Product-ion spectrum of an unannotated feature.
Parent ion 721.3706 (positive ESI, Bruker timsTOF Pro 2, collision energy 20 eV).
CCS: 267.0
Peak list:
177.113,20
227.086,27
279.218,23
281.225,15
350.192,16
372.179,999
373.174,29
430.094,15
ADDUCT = [2M+Na]+
FORMULA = C20H23N5O
SMILES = CC(NC(=O)C1CCCN1Cc1ccccc1)c1nnc2ccccn12
